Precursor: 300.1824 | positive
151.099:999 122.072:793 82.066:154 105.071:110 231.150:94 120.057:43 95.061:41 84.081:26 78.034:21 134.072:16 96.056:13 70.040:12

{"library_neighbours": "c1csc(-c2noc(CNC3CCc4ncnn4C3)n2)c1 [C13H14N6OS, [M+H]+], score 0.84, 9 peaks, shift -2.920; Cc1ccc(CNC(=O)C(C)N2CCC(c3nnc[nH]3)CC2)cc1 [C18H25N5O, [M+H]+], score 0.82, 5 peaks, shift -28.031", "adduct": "[M+H]+", "candidate_formulas": "C16H21N5O (+1.7 ppm), C10H23F2N5O3 (-5.9 ppm), C11H21F4N5 (+6.1 ppm), C15H25NO5 (+6.2 ppm), C12H27ClFN3O2 (-8.2 ppm); 17 CHNOPSFCl formulas within 10 ppm", "formula": "C16H21N5O", "fragments": "231.150 C14H19N2O+; 151.099 C7H11N4+; 122.072 C6H8N3+; 120.057 C6H6N3+; 105.071 C8H9+; 95.061 C5H7N2+; 82.066 C5H8N+", "groups": "amide, tertiary amine, benzene ring, pyrrolidine", "smiles": "n1nc[nH]c1C1CCCN1CC(=O)NCc1cccc(C)c1", "instrument": "Bruker timsTOF Pro 2", "collision_energy": "40 eV", "ccs": "175.4"}
